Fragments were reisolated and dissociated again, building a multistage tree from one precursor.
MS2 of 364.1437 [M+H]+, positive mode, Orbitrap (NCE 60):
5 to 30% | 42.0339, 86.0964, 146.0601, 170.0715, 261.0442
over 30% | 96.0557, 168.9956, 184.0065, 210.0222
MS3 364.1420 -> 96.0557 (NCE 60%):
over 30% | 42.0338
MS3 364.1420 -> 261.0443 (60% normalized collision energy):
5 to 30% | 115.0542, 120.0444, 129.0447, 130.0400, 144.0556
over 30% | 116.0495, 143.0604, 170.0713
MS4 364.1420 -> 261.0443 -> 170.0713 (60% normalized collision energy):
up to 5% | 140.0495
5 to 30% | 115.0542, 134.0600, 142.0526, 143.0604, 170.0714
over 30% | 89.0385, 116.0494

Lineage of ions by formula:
C16H22N5O3S+ -(C12H16N2O3S)-> C4H6N3+
C16H22N5O3S+ -(C5H13NO)-> C11H9N4O2S+
Question: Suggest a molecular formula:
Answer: C16H21N5O3S
Question: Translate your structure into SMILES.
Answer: O=C(NCCn1cncn1)c1ccccc1S(=O)(=O)N1CCCCC1
